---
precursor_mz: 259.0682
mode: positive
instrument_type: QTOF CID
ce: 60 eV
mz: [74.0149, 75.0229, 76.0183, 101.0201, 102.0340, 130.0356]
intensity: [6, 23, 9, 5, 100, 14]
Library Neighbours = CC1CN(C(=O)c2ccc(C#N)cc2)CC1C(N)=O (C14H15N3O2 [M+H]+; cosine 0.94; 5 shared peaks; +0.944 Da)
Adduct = [M+H]+
Candidate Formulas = C9H14N4OS2 (+0.1 ppm), C14H8F2N2O (+1.8 ppm), C7H16FN2O3PS (+2.3 ppm), C7H19N2O2PS2 (-6.3 ppm), C7H11N6O3P (-8.1 ppm); 34 CHNOPSFCl formulas within 10 ppm
Formula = C14H8F2N2O
Fragments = 102.0340 C7H4N+; 75.0229 C6H3+; 74.0149 C6H2+
Groups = amide, nitrile, benzene ring, aryl fluoride
Smiles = N#Cc1cccc(C(=O)Nc2ccc(F)cc2F)c1
